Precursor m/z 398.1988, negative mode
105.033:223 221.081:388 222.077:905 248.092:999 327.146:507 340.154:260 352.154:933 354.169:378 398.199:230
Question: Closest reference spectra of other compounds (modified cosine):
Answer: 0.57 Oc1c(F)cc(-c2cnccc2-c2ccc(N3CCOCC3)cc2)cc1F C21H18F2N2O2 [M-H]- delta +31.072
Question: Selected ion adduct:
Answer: [M-H]-
Question: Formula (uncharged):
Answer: C24H25N5O
Question: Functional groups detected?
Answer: aniline nitrogen, benzene ring, morpholine, imidazole
Question: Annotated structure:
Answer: Cc1cc(C)cc(Nc2c(-c3ccc(N4CCOCC4)cc3)nc3cnccn23)c1
Question: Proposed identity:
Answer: N-(3,5-DIMETHYLPHENYL)-2-[4-(MORPHOLIN-4-YL)PHENYL]IMIDAZO[1,2-A]PYRAZIN-3-AMINE
Question: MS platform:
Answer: Orbitrap ID-X
Question: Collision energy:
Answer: 60% (normalized)
